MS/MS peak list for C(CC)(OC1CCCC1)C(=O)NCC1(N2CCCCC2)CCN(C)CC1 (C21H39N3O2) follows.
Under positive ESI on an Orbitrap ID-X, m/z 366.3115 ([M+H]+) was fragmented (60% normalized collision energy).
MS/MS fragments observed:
mz_values = { 170.1174, 136.1117, 127.1226, 110.0960, 109.1008, 108.0806, 96.0803, 95.0727, 94.0648, 86.0960, 84.0804, 82.0648, 69.0695, 68.0491, 67.0539, 59.0489, 44.0493, 42.0337, 41.0385 };
intensity_values = { 5, 4, 3, 92, 8, 4, 7, 3, 3, 5, 100, 10, 14, 2, 10, 73, 39, 5, 4 };
assignment = ["C9H16NO2+", "C9H14N+", "C7H15N2+", "C7H12N+", "C8H13+", "C7H10N+", "C6H10N+", "C6H9N+", "C6H8N+", "C5H12N+", "C5H10N+", "C5H8N+", "C5H9+", "C4H6N+", "C5H7+", "C3H7O+", "C2H6N+", "C2H4N+", "C3H5+"]
